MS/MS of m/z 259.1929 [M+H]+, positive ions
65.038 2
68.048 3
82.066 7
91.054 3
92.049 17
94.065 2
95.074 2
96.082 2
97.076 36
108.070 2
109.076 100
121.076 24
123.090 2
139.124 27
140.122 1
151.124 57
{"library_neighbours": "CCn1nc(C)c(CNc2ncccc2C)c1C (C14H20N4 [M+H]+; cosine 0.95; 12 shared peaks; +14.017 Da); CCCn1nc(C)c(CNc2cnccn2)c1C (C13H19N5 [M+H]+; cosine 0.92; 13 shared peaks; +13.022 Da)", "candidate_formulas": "C12H23FN4O (+0.1 ppm), C14H27ClN2 (-2.5 ppm), C15H22N4 (+4.6 ppm); 5 CHNOPSFCl formulas within 10 ppm", "formula": "C15H22N4", "smiles": "n1(CCC)nc(C)c(CNc2ncccc2C)c1C", "name": "N-[(3,5-dimethyl-1-propyl-1H-pyrazol-4-yl)methyl]-3-methylpyridin-2-amine", "instrument": "Bruker timsTOF Pro 2", "collision_energy": "40 eV", "ccs": "161.4"}
